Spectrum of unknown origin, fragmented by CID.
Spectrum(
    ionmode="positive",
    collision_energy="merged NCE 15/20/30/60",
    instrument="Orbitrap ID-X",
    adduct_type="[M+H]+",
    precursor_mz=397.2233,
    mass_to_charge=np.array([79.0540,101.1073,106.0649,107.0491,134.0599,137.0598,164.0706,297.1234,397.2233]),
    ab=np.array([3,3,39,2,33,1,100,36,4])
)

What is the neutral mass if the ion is [M+H]+? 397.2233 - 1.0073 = 396.2160 Da.
Considering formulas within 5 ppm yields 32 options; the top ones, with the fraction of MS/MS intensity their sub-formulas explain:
C22H28N4O3 -0.3 ppm, 100%
C17H29ClN8O +1.9 ppm, 100%
C15H28N10OS -2.0 ppm, 100%
Tie-break: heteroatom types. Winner C22H28N4O3 (-0.3 ppm, RDBE 11); runner-up C17H29ClN8O needs more element kinds.
Annotated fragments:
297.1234 C17H17N2O3+, loss of C5H12N2
164.0706 C9H10NO2+, loss of C13H19N3O
134.0599 C8H8NO+, loss of C14H21N3O2
106.0649 C7H8N+, loss of C15H21N3O3
79.0540 C6H7+, loss of C16H22N4O3
Substructures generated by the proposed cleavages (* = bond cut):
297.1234 *C(CNC(=O)Nc1ccc(C)cc1)c1ccc2c(c1)OCO2
164.0706 *NCC(*)c1ccc2c(c1)OCO2
134.0599 *C(=O)Nc1ccc(C)cc1
106.0649 *Nc1ccc(C)cc1
Best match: N1(C)CCN(C(CNC(=O)Nc2ccc(C)cc2)c2ccc3c(c2)OCO3)CC1 [C22H28N4O3]
